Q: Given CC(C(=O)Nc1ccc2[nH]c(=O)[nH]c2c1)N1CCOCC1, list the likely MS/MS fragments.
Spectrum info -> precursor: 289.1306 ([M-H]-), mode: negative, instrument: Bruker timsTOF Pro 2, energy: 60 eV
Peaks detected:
# Ion m/z;Int. (%);annotation
147.044;100;
148.052;8;C7H6N3O-
160.052;3;C8H6N3O-
174.030;10;C8H4N3O2-
Ion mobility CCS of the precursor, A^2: 173.0
